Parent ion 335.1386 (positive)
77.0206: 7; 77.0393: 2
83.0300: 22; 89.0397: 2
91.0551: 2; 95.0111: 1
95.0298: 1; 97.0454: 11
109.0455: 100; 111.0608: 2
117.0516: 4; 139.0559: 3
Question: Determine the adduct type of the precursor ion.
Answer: [M+H]+
Question: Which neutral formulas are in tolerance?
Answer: C12H22N4O5S (+0.7 ppm), C10H24F2N4O2S2 (+1.3 ppm), C10H24FN2O7P (+2.4 ppm), C15H18F4N2O2 (+2.6 ppm), C14H26ClF3OS (-9.5 ppm); 65 CHNOPSFCl formulas within 10 ppm
Question: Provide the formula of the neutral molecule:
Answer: C15H18F4N2O2
Question: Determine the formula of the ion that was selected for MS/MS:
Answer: C15H19F4N2O2+
Question: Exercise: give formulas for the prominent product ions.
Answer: 139.0559 C8H8FO+; 117.0516 C6H7F2+; 77.0206 C3H3F2+
Question: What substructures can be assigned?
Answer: methoxy, urea, benzene ring, piperidine, trifluoromethyl, aryl fluoride
Question: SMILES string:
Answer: COc1ccc(F)cc1CNC(=O)N1CCCC(C(F)(F)F)C1
Question: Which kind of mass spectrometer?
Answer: Bruker timsTOF Pro 2
Question: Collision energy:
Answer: 60 eV
Question: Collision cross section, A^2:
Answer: 169.7
